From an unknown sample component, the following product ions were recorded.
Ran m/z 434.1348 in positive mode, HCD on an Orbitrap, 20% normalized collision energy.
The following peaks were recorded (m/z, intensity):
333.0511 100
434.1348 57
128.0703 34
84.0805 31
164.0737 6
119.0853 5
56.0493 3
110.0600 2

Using [M+H]+, the arithmetic 434.1348 - 1.0073 gives 433.1275 Da for M.
110 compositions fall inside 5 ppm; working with C18H22F3N3O4S (-1.8 ppm; RDBE 8).
Interpretation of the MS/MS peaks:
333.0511 C13H12F3N2O3S+, loss of C5H11NO
128.0703 C6H10NO2+, loss of C12H13F3N2O2S
84.0805 C5H10N+, loss of C13H13F3N2O4S; tetrahydropyridinium (piperidine type)
Assigned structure C(=O)(c1sc2c(c1C)c(=O)n(CC)c(=O)n2CCC(F)(F)F)N1CCC(O)CC1; molecular formula C18H22F3N3O4S.
